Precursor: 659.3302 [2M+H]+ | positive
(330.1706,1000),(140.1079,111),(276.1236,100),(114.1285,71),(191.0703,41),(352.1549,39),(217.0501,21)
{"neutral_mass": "329.1627", "formula": "C19H23NO4", "fragments": "330.1706 C19H24NO4+, 276.1236 C15H18NO4+, 140.1079 C8H14NO+", "smiles": "CCCN(CC1CC1)C(=O)Cc1cc(=O)oc2cc(OC)ccc12", "name": "N-(cyclopropylmethyl)-2-(7-methoxy-2-oxo-2H-chromen-4-yl)-N-propylacetamide", "instrument": "Bruker timsTOF Pro 2", "collision_energy": "40 eV", "ccs": "254.1"}
